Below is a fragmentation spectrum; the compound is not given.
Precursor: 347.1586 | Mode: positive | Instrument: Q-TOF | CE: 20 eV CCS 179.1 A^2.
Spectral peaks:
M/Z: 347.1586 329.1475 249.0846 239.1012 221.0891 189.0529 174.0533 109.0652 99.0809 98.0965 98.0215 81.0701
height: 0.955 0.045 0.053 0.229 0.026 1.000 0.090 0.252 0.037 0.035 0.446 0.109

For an [M+H]+ ion, the uncharged species has mass 347.1586 - 1.0073 = 346.1513 Da.
Elemental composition C16H21F3N2O3 (+2.6 ppm, RDBE 6), picked from 67 formulas within 10 ppm.
Explaining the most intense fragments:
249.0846 C10H12F3N2O2+, loss of C6H10O
239.1012 C9H14F3N2O2+, loss of C7H8O
189.0529 C9H8F3O+, loss of C7H14N2O2
174.0533 C8H7F3N+, loss of C8H15NO3
109.0652 C7H9O+, loss of C9H13F3N2O2
98.0215 C2H3F3N+, loss of C14H19NO3
81.0701 C6H9+, loss of C10H13F3N2O3
Substructure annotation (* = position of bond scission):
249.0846 *NC(=O)NC(c1ccc(OC)cc1)C(F)(F)F
239.1012 *C(NC(=O)NC1CCC(O)CC1)C(F)(F)F
189.0529 *C(c1ccc(OC)cc1)C(F)(F)F
174.0533 *NC(c1ccc(*)cc1)C(F)(F)F
The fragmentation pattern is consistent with COc1ccc(C(NC(=O)NC2CCC(O)CC2)C(F)(F)F)cc1, formula C16H21F3N2O3.
